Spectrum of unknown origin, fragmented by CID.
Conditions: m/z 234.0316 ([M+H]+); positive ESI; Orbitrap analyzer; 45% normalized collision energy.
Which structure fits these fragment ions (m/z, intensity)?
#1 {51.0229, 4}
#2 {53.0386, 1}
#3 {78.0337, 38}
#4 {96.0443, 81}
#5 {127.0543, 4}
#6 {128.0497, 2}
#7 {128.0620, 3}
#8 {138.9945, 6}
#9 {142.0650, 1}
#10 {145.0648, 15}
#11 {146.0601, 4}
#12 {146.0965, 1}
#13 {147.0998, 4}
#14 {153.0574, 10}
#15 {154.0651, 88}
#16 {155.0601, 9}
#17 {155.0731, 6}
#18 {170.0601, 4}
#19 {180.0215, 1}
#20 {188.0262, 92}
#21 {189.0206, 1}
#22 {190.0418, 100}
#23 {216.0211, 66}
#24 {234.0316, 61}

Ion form [M+H]+; neutral M computed as 234.0316 - 1.0073 = 233.0243.
Mass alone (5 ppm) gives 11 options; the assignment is C12H8ClNO2, error -0.1 ppm, RDBE 9.
Going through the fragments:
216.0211 C12H7ClNO+, loss of water (H2O)
190.0418 C11H9ClN+, loss of carbon dioxide (CO2)
188.0262 C11H7ClN+, loss of formic acid (or H2O + CO) (CH2O2)
170.0601 C11H8NO+, loss of CHClO
155.0731 C11H9N+, loss of CClO2
154.0651 C11H8N+, loss of CHClO2
153.0574 C11H7N+, loss of CH2ClO2
138.9945 C7H4ClO+, loss of C5H5NO
78.0337 C5H4N+, loss of C7H5ClO2
Fragment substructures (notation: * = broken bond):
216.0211 *C(=O)c1cc(-c2ccccn2)ccc1Cl
190.0418 *c1cc(-c2ccccn2)ccc1Cl
188.0262 *c1cc(-c2ccccn2)ccc1Cl
155.0731 *c1ccc(-c2ccccn2)cc1*
Solution: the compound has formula C12H8ClNO2 and SMILES O=C(O)c1cc(-c2ccccn2)ccc1Cl.
